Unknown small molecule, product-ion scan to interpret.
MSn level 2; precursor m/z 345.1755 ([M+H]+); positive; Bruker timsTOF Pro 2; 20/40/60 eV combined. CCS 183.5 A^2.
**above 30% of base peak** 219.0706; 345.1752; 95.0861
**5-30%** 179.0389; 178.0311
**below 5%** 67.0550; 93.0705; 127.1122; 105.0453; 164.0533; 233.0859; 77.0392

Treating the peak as [M+H]+ leaves a neutral of 345.1755 - 1.0073 = 344.1682 Da.
formula_candidates=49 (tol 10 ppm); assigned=C18H24N4OS; error=+3.3 ppm; rdbe=9
Main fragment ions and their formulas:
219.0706 C10H11N4S+, loss of C8H14O
179.0389 C7H7N4S+, loss of C11H18O
127.1122 C8H15O+, loss of C10H10N4S
95.0861 C7H11+, loss of C11H14N4OS
93.0705 C7H9+, loss of C11H16N4OS
67.0550 C5H7+, loss of C13H18N4OS
Explained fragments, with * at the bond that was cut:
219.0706 *Sc1nnc(-c2cccnc2)n1CC=C
179.0389 *Sc1nnc(-c2cccnc2)n1*
127.1122 *CC1(COC)CCCC1
95.0861 *CC1(C*)CCCC1
Compound: C=CCn1c(SCC2(COC)CCCC2)nnc1-c1cccnc1; Formula: C18H24N4OS
